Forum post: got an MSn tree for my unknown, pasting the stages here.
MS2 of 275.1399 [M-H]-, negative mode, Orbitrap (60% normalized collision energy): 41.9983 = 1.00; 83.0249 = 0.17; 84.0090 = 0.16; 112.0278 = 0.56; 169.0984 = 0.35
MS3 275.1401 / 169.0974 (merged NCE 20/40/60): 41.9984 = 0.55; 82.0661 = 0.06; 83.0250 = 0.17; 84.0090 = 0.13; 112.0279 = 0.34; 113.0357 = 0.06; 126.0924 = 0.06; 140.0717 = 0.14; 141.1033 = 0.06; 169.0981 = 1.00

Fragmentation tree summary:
C15H19N2O3-, minus C7H6O gives C8H13N2O2-
Formula: C15H20N2O3
Class: Organic acids and derivatives / Carboxylic acids and derivatives
Smiles: CC(C)CC1NC(=O)C(Cc2ccc(O)cc2)NC1=O
Name: cyclo(L-Tyr-L-Leu)
